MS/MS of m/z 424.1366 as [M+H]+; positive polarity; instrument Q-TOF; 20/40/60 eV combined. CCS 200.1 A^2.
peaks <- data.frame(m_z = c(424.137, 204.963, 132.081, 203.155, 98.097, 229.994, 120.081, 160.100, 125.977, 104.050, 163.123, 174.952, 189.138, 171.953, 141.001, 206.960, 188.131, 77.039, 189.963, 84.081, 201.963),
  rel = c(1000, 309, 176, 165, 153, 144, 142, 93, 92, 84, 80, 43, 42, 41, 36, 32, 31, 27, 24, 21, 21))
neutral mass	423.1286
fragments	229.994 C8H8NO3S2+; 204.963 C6H5O4S2+; 203.155 C13H19N2+; 132.081 C9H10N+; 98.097 C6H12N+
formula	C19H25N3O4S2
groups	ester, methoxy, tertiary amine, aniline nitrogen, sulfonamide, benzene ring, piperazine
smiles	C1CN(c2ccccc2)CCN1C(C)CNS(=O)(=O)c1ccsc1C(=O)OC
